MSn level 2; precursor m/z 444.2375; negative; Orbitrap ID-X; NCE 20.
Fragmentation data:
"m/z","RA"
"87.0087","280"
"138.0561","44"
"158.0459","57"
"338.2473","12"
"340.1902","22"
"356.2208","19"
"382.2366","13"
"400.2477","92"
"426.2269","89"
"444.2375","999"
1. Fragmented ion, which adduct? [M-H]-
2. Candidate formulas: C17H38F2N5O2PS (-0.9 ppm), C19H40ClNO8 (+1.2 ppm), C19H36FN7S2 (-2.2 ppm), C25H35NO6 (-3.7 ppm), C20H41ClFNO4S (+4.2 ppm); 44 CHNOPSFCl formulas within 5 ppm
3. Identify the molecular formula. C25H35NO6
4. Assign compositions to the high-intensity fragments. 426.2269 C25H32NO5-; 400.2477 C24H34NO4-; 87.0087 C3H3O3-
5. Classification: Prenol lipids / Sesquiterpenoids
6. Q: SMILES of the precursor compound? CC=C(C)C1C=CC2CC(C)CC(C)C2C1C(O)=C1C(=O)NC(CC(C)(O)C(=O)O)C1=O
7. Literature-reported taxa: Chaetomium globosum
